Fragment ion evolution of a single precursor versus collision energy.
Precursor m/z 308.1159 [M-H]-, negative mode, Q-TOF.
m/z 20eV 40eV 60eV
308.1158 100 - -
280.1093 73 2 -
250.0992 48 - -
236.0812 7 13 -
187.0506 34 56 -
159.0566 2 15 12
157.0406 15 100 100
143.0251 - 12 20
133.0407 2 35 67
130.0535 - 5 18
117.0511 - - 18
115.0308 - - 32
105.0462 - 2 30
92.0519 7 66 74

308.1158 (C16H14N5O2-) rules the low-energy spectrum, and 157.0406 (C9H5N2O-) rules the high-energy one.
FORMULA: C16H15N5O2
SMILES: Cc1cncc(C(=O)Nc2ccc(-n3cc(CO)nn3)cc2)c1
